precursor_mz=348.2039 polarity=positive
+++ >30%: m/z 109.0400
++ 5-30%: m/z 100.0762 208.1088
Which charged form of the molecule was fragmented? [M+H]+
exact_mass_neutral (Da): 347.1957
Formula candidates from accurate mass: C17H25N5O3 (+2.5 ppm), C12H26ClN9O (+5.0 ppm), C12H23F2N9O (-7.9 ppm), C15H24F3N5O (+9.6 ppm); 24 CHNOPSFCl formulas within 10 ppm
What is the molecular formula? C17H25N5O3
PRECURSOR_FORMULA: C17H26N5O3+
Deduced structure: COC1CC(c2nc(C)no2)N(C(=O)c2cc(C)n(C(C)(C)C)n2)C1
Instrument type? Bruker timsTOF Pro 2
Collision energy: 40 eV
Collision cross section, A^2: 183.8
